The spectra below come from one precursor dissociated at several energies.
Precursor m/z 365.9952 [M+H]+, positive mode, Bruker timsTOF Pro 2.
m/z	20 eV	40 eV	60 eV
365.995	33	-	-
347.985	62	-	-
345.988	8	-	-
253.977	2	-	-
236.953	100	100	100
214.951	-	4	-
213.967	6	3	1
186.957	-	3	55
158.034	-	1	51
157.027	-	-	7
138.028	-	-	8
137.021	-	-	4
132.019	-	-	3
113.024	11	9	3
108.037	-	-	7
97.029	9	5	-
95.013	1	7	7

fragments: 347.985 C13H10BrF3NO2+, 236.953 C8H5BrF3+, 158.034 C8H5F3+, 113.024 C5H5O3+
formula: C13H11BrF3NO3
name: 1-({[4-bromo-2-(trifluoromethyl)phenyl]methyl}carbamoyl)cyclopropane-1-carboxylic acid
smiles: O=C(O)C1(C(=O)NCc2ccc(Br)cc2C(F)(F)F)CC1
